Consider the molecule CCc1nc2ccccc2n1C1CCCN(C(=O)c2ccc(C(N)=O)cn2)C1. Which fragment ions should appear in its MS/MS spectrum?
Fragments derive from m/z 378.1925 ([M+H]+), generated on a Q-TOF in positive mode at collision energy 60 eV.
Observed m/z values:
78.034 428
110.061 29
121.040 999
123.056 24
132.069 30
139.051 101
147.092 46
149.035 76
CCS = 196.9
